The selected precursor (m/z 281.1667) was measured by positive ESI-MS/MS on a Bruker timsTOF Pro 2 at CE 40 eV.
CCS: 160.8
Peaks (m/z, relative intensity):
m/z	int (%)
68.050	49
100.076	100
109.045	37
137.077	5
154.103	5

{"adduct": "[M+H]+", "precursor_ion": "C15H22FN2O2+", "diagnostic_ions": "109.045 = fluorobenzyl", "formula": "C15H21FN2O2", "rdbe": "6", "smiles": "COC1CNC(C(=O)NCCCc2cccc(F)c2)C1", "name": "(2R,4S)-N-[3-(3-fluorophenyl)propyl]-4-methoxypyrrolidine-2-carboxamide"}
